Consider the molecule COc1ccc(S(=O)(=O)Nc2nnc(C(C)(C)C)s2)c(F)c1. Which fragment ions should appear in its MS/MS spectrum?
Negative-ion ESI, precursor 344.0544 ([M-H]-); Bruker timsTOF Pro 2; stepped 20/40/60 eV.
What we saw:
- S [over 30%]: 150.0234 210.9638 213.9850 229.0085 294.0376 [C12H12N3O2S2-] 310.0324 [C12H12N3O3S2-] 324.0479 [C13H14N3O3S2-] 344.0542 [C13H15FN3O3S2-]
- M [5 to 30%]: 105.0341 [C7H5O-] 119.9917 125.0412 [C7H6FO-] 162.9968 212.9798
- W [up to 5%]: 110.0170 126.0126 147.0019
CCS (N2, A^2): 179.5
